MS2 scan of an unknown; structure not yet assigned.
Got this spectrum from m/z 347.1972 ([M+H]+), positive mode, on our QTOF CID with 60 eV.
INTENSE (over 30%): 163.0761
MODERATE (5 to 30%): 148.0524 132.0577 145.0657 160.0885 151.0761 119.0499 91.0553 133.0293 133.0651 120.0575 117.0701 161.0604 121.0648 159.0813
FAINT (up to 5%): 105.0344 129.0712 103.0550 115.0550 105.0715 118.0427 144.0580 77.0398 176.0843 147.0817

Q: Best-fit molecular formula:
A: C19H26N2O4
Q: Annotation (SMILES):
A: COc1ccc(C2(C(=O)NC3CCC(=O)NC3C)CCC2)cc1OC
Q: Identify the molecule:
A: 1-(3,4-dimethoxyphenyl)-N-(2-methyl-6-oxopiperidin-3-yl)cyclobutane-1-carboxamide
